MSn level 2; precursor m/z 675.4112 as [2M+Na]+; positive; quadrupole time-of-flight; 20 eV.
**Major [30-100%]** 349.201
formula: C19H26N4O
